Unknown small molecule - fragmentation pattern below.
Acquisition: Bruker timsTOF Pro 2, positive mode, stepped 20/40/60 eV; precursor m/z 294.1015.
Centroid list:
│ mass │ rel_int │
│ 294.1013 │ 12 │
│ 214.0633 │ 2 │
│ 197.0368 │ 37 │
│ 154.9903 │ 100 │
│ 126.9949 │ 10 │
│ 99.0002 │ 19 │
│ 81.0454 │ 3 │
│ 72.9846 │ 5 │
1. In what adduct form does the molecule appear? [M+H]+
2. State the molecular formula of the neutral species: C14H16ClN3O2
3. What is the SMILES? CC(C)Oc1ccc(C(=O)NCc2ncc[nH]2)c(Cl)c1
